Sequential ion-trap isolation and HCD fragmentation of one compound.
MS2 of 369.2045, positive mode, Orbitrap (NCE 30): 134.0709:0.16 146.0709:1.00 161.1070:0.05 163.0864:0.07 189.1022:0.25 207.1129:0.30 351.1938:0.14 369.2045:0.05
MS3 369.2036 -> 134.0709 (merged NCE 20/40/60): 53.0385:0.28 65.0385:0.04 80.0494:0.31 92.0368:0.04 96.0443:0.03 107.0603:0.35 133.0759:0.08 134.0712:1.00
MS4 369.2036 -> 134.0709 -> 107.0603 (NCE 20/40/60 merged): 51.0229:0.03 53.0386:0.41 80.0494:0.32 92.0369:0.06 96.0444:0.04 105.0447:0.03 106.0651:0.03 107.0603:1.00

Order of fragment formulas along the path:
C19H25N6O2+ -(C12H17N3O2)-> C7H8N3+ -(CHN)-> C6H7N2+
Adduct	[M+H]+
Formula	C19H24N6O2
Smiles	CCn1nc2c(c1C(=O)NCc1nnc3ccc(C)cn13)CC(C)OC2C
